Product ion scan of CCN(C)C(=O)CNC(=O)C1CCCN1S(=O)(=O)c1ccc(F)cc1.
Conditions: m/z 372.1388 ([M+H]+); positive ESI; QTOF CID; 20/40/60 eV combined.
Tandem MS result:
major [> 30 %]: 228.0496 [C10H11FNO2S+], 95.0299 [C6H4F+], 158.9919 [C6H4FO2S+]
moderate [5–30 %]: 285.0706 [C12H14FN2O3S+], 313.0656 [C13H14FN2O4S+], 372.1386 [C16H23FN3O4S+], 230.0468, 123.0363, 75.0233 [C6H3+]
minor [≤ 5 %]: 160.9885, 74.0155, 287.0687
CCS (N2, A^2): 183.6
